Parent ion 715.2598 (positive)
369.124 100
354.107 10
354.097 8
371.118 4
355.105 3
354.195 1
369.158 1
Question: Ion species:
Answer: [2M+Na]+
Question: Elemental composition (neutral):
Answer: C18H22N2O3S
Question: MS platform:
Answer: Bruker timsTOF Pro 2
Question: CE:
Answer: 40 eV
Question: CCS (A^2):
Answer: 268.4
